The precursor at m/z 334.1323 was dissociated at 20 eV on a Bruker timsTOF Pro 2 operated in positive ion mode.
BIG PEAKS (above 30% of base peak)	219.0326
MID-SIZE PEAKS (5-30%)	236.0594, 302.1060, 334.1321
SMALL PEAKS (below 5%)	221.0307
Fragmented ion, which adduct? [M+H]+. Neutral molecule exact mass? 333.1244. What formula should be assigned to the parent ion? C17H21ClN3O2+. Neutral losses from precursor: CH4O (methanol) to 302.1060. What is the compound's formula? C17H20ClN3O2. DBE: 9. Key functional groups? amide; methoxy; benzene ring; pyrazole; aryl chloride. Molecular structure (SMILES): COCC(NC(=O)c1cn(C)nc1-c1ccccc1Cl)C1CC1.
